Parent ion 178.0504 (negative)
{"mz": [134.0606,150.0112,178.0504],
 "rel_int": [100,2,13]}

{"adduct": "[M-H]-", "neutral_mass": "179.0582", "formula": "C9H9NO3", "precursor_ion": "C9H8NO3-", "fragments": "134.0606 C8H8NO-", "smiles": "c1(C(=O)O)cccc(C(=O)NC)c1", "name": "3-(methylcarbamoyl)benzoic Acid", "instrument": "Orbitrap ID-X", "collision_energy": "NCE 20"}
